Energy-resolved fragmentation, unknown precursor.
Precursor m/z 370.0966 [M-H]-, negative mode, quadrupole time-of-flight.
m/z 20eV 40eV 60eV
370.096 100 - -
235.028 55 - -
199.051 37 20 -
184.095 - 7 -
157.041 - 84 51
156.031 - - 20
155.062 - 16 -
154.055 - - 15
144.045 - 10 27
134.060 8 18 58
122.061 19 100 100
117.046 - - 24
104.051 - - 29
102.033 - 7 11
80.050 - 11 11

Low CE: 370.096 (C19H17ClN3O3-) most intense. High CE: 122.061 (C7H8NO-) most intense.
FRAGMENTS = 235.028 C11H8ClN2O2-, 199.051 C11H7N2O2-, 155.062 C10H7N2-, 144.045 C9H6NO-, 134.060 C8H8NO-, 122.061 C7H8NO-, 117.046 C7H5N2-, 104.051 C7H6N-
FORMULA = C19H18ClN3O3
SMILES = Cc1cc(C)c(CNC(=O)c2c(-c3ccccc3Cl)noc2C)c(=O)[nH]1
